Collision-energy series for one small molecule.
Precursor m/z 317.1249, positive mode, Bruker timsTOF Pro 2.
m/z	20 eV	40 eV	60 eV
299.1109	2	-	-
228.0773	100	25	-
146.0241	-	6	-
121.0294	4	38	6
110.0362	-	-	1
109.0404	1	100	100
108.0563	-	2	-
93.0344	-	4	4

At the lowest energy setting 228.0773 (C12H10N3O2+) is the base peak; at the highest, 109.0404 (C5H5N2O+) is.
ADDUCT	[M+H]+
FORMULA	C15H16N4O4
SMILES	Cn1nccc1C(=O)Nc1ccc(C(=O)NCCC(=O)O)cc1
NAME	3-{[4-(1-methyl-1H-pyrazole-5-amido)phenyl]formamido}propanoic acid
